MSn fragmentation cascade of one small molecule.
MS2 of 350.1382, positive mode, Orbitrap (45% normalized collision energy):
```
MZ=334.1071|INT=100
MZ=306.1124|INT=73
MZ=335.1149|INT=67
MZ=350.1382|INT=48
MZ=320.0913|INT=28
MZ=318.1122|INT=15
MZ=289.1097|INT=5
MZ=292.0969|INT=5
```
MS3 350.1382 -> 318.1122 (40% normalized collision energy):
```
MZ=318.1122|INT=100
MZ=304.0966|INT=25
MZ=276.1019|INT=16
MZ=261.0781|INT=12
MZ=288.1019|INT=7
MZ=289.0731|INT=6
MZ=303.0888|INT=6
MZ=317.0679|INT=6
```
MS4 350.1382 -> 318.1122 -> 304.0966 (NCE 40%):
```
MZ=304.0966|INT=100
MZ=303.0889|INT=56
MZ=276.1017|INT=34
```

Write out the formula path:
C21H20NO4+ -(CH4O)-> C20H16NO3+ -(CH2)-> C19H14NO3+
1. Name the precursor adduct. [M]+
2. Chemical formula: C21H20NO4+
3. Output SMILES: COc1ccc2c(C)c3[n+](cc2c1OC)CCc1cc2c(cc1-3)OCO2
4. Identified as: 13-Methylberberine
